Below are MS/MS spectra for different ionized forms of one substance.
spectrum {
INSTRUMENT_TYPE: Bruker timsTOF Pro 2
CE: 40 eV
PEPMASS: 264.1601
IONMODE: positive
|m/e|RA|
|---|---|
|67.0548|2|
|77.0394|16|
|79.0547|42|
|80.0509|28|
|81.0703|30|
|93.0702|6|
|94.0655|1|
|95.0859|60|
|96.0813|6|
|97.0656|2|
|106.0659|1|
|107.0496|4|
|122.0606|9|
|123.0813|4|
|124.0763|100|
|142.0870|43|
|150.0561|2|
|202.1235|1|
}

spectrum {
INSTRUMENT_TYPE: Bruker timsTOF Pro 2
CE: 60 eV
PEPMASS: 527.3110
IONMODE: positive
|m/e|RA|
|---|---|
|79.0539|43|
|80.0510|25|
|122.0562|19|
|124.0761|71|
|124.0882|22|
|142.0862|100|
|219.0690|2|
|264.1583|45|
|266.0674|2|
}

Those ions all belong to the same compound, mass 263.1528 from 264.1601 as [M+H]+, 263.1519 from 527.3110 as [2M+H]+.
Formula: C15H21NO3
Fragments: from the [M+H]+ precursor, 142.0870 C7H12NO2+, 124.0763 C7H10NO+, 95.0859 C7H11+, 81.0703 C6H9+, 79.0547 C6H7+
Smiles: O=C(O)C1CC2CCC1N2C(=O)CC1=CCCCC1
